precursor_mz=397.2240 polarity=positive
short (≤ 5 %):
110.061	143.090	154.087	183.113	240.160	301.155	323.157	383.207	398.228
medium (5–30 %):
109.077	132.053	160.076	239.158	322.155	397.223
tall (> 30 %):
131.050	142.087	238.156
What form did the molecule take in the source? [M+H]+. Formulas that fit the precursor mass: C16H34Cl2N6O (-1.0 ppm), C22H28N4O3 (+1.5 ppm), C19H38Cl2N2S (+8.7 ppm); 62 CHNOPSFCl formulas within 10 ppm. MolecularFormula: C22H28N4O3. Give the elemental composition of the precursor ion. C22H29N4O3+. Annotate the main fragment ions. 322.155 C19H20N3O2+; 238.156 C12H20N3O2+; 160.076 C10H10NO+; 142.087 C7H12NO2+; 131.050 C9H7O+. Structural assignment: COCCN1C(=O)CC(CNCc2cc3ccccc3o2)C1c1cnn(C)c1C. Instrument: Bruker timsTOF Pro 2. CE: 20 eV. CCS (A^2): 199.2.
